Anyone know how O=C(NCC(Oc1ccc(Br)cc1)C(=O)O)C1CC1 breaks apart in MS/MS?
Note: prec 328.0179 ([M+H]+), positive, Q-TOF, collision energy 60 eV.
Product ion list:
213.9867:8[C8H9BrNO+] 135.0674:6 118.0411:100[C8H6O+] 108.0589:43[C7H8O+] 107.0500:13[C7H7O+] 90.0494:4 89.0397:7 78.0463:6[C6H6+] 73.0275:17[C3H5O2+] 73.0068:9[C6H+] 69.0337:69[C4H5O+]
CCS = 241.6
